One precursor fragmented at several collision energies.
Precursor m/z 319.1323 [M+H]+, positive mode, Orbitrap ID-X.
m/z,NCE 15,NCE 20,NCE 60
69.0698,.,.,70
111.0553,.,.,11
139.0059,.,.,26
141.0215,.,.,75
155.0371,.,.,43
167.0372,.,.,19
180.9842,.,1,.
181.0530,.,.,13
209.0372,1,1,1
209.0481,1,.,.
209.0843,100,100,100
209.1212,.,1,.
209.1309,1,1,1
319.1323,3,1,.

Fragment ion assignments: 209.0843 C11H14ClN2+; 181.0530 C9H10ClN2+; 167.0372 C8H8ClN2+; 155.0371 C7H8ClN2+; 141.0215 C6H6ClN2+; 139.0059 C6H4ClN2+; 111.0553 C5H7N2O+; 69.0698 C5H9+. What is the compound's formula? C16H19ClN4O. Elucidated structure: Cc1ccc(OCC2CCN(c3ccncc3Cl)CC2)nn1.
